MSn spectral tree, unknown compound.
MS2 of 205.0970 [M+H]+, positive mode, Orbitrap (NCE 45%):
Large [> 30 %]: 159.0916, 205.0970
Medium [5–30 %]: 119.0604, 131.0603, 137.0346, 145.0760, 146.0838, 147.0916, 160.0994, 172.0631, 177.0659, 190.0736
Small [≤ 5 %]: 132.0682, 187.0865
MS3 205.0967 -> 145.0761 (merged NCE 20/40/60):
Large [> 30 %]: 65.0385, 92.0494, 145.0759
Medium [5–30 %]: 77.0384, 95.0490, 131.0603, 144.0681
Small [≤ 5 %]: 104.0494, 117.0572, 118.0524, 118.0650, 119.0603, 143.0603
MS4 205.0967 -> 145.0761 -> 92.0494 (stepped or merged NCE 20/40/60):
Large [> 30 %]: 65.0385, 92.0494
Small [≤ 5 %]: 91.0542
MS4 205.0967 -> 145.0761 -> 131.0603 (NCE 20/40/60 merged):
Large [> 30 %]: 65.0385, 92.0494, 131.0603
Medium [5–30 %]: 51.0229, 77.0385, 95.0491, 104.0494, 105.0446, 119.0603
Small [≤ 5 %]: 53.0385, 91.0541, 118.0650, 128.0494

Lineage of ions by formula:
C11H13N2O2+ -(C2H4O2)-> C9H9N2+ -(C3H3N)-> C6H6N+
C11H13N2O2+ -(C2H4O2)-> C9H9N2+ -(CH2)-> C8H7N2+
Which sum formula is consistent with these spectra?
C11H12N2O2
Give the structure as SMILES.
CCc1nc2ccccc2n1CC(=O)O
